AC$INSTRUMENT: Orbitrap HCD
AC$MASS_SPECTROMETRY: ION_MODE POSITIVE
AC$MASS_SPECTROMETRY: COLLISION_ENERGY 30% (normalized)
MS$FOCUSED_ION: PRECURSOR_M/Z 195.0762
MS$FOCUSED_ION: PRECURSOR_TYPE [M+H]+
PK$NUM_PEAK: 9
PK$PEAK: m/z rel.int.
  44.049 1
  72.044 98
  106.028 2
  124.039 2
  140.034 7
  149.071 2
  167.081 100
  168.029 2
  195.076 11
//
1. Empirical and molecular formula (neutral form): C9H10N2O3
2. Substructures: carboxylic acid; amide; pyridine
3. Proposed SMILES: CN(C)C(=O)c1ccc(C(=O)O)nc1
